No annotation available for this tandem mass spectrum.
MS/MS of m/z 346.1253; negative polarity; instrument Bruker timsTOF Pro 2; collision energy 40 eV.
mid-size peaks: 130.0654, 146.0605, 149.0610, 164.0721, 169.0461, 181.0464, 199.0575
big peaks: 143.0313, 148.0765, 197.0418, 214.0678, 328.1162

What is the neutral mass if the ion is [M-H]-? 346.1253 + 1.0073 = 347.1326 Da.
Mass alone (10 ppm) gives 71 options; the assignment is C19H19F2NO3, error -2.1 ppm, RDBE 10.
Annotated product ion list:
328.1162 C19H16F2NO2-, loss of water (H2O)
197.0418 C10H7F2O2-, loss of C9H11NO
148.0765 C9H10NO-, loss of C10H8F2O2
143.0313 C7H5F2O-, loss of C12H13NO2
130.0654 C9H8N-, loss of C10H10F2O3
Assigned: 3-[4-(difluoromethoxy)phenyl]-N-(2-hydroxy-2,3-dihydro-1H-inden-1-yl)propanamide / C19H19F2NO3 / O=C(CCc1ccc(OC(F)F)cc1)NC1c2ccccc2CC1O
